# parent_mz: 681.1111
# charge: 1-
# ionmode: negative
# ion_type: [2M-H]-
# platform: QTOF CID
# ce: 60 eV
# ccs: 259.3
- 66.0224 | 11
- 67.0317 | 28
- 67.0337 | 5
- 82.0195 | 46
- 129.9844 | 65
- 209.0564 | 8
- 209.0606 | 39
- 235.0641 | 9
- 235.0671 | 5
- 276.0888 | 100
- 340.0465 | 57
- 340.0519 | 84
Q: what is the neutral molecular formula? C15H11N5O3S. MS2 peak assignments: 67.0317 C3H3N2-; 66.0224 C3H2N2-. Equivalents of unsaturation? 13. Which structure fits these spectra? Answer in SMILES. O=S(=O)(Nc1ccc2nc(-c3ccccn3)oc2c1)c1c[nH]cn1.
